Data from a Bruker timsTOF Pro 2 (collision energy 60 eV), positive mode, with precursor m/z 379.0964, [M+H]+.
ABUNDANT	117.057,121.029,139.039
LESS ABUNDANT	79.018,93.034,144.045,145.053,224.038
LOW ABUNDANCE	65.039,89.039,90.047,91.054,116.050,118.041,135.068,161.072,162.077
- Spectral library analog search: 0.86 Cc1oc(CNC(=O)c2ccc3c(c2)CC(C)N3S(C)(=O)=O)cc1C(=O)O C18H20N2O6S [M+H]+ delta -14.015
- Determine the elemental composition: C17H18N2O6S
- Name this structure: 5-{[(1-methanesulfonyl-2,3-dihydro-1H-indol-5-yl)formamido]methyl}-2-methylfuran-3-carboxylic acid
- Structure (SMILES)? Cc1oc(CNC(=O)c2ccc3c(c2)CCN3S(C)(=O)=O)cc1C(=O)O
